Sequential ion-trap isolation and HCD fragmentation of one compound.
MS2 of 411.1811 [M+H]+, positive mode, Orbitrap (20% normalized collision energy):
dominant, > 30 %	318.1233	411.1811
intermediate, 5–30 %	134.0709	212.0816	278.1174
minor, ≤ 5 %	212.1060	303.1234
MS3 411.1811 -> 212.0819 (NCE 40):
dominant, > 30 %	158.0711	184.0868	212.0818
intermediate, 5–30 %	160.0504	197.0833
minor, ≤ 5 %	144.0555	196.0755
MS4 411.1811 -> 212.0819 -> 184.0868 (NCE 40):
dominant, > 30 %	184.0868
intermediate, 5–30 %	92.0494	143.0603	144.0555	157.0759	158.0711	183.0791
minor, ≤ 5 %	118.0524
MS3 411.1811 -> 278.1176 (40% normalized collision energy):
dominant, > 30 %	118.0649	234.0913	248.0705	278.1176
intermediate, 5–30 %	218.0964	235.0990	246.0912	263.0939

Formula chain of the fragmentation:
C25H23N4O2+ -(C13H13NO)-> C12H10N3O+ -(CO)-> C11H10N3+
C25H23N4O2+ -(C7H7N3)-> C18H16NO2+
{"formula": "C25H22N4O2", "smiles": "COc1ccccc1C1C(C(=O)Nc2ccccc2)=C(C)Nc2nc3ccccc3n21", "name": "4-(2-methoxyphenyl)-2-methyl-N-phenyl-1,4-dihydropyrimido[1,2-a]benzimidazole-3-carboxamide"}
